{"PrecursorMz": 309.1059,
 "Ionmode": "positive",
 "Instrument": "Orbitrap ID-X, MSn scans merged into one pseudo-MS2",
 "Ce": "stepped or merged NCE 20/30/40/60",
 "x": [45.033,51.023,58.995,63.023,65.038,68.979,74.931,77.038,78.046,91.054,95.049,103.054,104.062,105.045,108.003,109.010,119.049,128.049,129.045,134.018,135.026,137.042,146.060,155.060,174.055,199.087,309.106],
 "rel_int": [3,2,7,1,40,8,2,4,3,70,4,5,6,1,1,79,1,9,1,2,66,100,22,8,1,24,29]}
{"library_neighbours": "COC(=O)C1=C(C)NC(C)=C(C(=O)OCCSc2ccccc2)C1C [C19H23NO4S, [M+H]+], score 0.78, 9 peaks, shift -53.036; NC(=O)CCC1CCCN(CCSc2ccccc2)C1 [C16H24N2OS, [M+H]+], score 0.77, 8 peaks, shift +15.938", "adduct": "[M+H]+", "formula": "C18H16N2OS", "fragments": "199.087 C12H11N2O+; 137.042 C8H9S+; 135.026 C8H7S+; 128.049 C9H6N+; 109.010 C6H5S+", "smiles": "O=C(NCCSc1ccccc1)c1ccc2ccccc2n1"}
